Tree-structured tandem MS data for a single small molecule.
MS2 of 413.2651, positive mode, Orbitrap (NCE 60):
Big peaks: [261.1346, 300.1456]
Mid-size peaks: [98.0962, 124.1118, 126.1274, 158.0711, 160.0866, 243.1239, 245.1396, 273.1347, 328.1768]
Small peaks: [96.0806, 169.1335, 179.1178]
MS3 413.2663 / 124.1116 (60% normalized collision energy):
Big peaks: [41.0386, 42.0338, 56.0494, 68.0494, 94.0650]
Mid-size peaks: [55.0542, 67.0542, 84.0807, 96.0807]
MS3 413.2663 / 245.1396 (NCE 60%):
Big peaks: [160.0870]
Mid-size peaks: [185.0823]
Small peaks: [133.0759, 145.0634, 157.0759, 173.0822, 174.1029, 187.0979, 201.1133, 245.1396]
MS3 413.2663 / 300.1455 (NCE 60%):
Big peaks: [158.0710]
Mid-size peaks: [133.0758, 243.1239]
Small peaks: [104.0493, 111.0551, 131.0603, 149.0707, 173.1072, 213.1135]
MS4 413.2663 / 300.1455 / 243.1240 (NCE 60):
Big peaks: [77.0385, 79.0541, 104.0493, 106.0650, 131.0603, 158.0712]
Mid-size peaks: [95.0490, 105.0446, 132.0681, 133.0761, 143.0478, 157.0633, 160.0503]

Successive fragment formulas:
C22H33N6O2+, minus C14H19N5O2 gives C8H14N+
C22H33N6O2+, minus C9H16N2O gives C13H17N4O+
C22H33N6O2+, minus C7H15N gives C15H18N5O2+, minus C2H3NO gives C13H15N4O+
Adduct	[M+H]+
Formula	C22H32N6O2
Smiles	Cc1cc(C)c2c(N3CCOCC3)nc(C(=O)NCCCN3CCCCC3)nc2n1
